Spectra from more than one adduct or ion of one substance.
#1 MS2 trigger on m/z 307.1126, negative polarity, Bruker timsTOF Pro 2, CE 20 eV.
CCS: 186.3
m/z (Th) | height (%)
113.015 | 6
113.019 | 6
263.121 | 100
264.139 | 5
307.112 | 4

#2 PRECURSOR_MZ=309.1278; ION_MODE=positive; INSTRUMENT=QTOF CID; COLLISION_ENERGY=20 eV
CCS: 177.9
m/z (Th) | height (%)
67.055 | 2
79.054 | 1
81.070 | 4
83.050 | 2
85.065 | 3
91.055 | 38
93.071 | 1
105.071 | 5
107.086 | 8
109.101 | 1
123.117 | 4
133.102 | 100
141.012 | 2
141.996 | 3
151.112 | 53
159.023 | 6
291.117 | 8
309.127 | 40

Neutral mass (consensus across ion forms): 308.1199 from 307.1126 as [M-H]-, 308.1205 from 309.1278 as [M+H]+
{"formula": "C15H20N2O3S", "fragments": "from the [M+H]+ precursor, 291.117 C15H19N2O2S+; 151.112 C10H15O+; 133.102 C10H13+; 107.086 C8H11+; 91.055 C7H7+", "smiles": "O=C(O)c1csc(CNC(=O)C2CC2C2CCCCC2)n1", "name": "2-{[(2-cyclohexylcyclopropyl)formamido]methyl}-1,3-thiazole-4-carboxylic acid"}
